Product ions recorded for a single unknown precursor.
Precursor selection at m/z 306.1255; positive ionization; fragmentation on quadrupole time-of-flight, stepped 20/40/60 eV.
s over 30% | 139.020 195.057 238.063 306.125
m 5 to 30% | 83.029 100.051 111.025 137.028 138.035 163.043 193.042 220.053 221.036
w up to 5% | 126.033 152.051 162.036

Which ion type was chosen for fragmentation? [M+H]+
Calculate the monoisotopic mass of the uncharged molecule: 305.1176
Deduce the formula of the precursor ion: C15H17FN3O3+
Label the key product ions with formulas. 238.063 C10H9FN3O3+, 221.036 C10H6FN2O3+, 195.057 C9H8FN2O2+
What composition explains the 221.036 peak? C10H6FN2O3+
Neutral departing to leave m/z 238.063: C5H8
Chemical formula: C15H16FN3O3
Calc. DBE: 9
Please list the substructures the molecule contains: amide, phenol, benzene ring, aryl fluoride
Translate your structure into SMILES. O=C(Cc1noc(-c2ccc(O)cc2F)n1)NC1CCCC1
